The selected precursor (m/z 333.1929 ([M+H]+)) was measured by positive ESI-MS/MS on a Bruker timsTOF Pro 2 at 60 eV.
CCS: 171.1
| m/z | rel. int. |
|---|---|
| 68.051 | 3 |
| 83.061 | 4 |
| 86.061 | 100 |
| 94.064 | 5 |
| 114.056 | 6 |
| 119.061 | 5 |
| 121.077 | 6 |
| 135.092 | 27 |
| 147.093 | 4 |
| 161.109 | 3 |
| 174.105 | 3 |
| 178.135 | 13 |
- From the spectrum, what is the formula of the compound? C17H24N4O3
- Annotate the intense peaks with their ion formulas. 178.135 C10H16N3+; 147.093 C9H11N2+; 135.092 C8H11N2+; 121.077 C7H9N2+; 119.061 C7H7N2+; 114.056 C5H8NO2+; 94.064 C6H8N+; 86.061 C4H8NO+
- Present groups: amide; pyridine; piperazine; morpholine
- Suggested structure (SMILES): CC(=O)N1CCOC(C(=O)N2CCN(c3cnccc3C)CC2)C1
